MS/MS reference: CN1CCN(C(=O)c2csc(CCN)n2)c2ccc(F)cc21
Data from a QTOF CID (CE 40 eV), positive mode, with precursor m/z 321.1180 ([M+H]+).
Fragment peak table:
ProductMz,INTENSITY
126.0013,100
155.0279,98
127.0329,78
166.0906,66
98.0064,24
138.0014,22
165.0830,14
151.0673,9
218.0854,7
157.0228,6
74.0056,6
127.9974,5
Ion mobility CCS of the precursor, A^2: 170.9
